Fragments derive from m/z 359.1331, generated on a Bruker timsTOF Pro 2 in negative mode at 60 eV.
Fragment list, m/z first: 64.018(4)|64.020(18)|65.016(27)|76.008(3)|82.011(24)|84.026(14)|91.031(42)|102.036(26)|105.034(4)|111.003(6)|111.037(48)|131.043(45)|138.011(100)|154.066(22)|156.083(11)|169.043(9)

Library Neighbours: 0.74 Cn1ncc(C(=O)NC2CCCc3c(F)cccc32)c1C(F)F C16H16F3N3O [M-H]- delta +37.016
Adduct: [M-H]-
Neutral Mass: 360.1398
Candidate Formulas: C18H18F2N4O2 (+1.6 ppm), C16H23F2N2O3P (-2.9 ppm), C13H19ClF2N8 (+4.0 ppm), C15H25ClN4O2S (+4.7 ppm); 87 CHNOPSFCl formulas within 10 ppm
Formula: C18H18F2N4O2
Smiles: Cn1ncc(C(=O)NC2(c3cccc(C#N)c3)CCOCC2)c1C(F)F
